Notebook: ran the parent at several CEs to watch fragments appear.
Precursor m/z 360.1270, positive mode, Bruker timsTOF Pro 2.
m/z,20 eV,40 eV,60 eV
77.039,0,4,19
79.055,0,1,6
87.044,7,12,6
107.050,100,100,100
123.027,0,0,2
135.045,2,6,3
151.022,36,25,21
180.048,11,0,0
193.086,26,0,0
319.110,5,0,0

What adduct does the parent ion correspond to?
[M+H]+
Fragment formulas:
193.086 C11H13O3+; 180.048 C9H10NOS+; 151.022 C8H7OS+; 107.050 C7H7O+; 87.044 C4H7O2+; 77.039 C6H5+
Empirical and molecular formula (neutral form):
C19H21NO4S
Any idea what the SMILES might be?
O=C(O)CCCOc1ccc(CNC(=O)c2cc3c(s2)CCC3)cc1
